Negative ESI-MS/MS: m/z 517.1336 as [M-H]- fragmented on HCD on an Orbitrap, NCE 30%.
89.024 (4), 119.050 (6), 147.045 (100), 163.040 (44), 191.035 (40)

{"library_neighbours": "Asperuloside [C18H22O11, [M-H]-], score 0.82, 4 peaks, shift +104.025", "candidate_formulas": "C25H26O12 (-3.0 ppm), C14H31Cl2F2N6O6P (+4.0 ppm), C23H29Cl2FN2O6 (+4.3 ppm); 275 CHNOPSFCl formulas within 5 ppm", "formula": "C25H26O12", "class": "Phenylpropanoids and polyketides / Cinnamic acids and derivatives", "np_class": "Terpenoids / Monoterpenoids", "groups": "ester, lactone, phenol, alcohol, glycoside, benzene ring", "name": "10-O-Coumaroyl-10-O-deacetylasperuloside", "smiles": "O=C(C=Cc1ccc(O)cc1)OCC1=CC2OC(=O)C3=COC(OC4OC(CO)C(O)C(O)C4O)C1C32", "reported_from": "Daphniphyllum himalense, Daphniphyllum himalaense and 1 more"}
